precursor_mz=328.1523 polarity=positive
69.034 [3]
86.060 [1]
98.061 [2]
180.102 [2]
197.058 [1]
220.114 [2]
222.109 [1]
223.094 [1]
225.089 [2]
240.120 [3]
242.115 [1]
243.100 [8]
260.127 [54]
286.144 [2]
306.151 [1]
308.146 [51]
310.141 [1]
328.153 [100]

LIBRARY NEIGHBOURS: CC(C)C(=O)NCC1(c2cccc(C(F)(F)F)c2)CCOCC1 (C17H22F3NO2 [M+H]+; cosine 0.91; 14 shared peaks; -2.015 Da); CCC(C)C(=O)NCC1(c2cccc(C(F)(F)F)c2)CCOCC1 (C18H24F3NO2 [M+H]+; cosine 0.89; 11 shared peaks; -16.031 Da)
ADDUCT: [M+H]+
NEUTRAL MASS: 327.1446
FORMULA: C17H20F3NO2
GROUPS: amide, benzene ring, trifluoromethyl
NAME: N-({4-[3-(trifluoromethyl)phenyl]oxan-4-yl}methyl)cyclopropanecarboxamide
SMILES: O=C(NCC1(c2cccc(C(F)(F)F)c2)CCOCC1)C1CC1
INSTRUMENT: Bruker timsTOF Pro 2
COLLISION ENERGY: 20 eV
CCS: 171.4
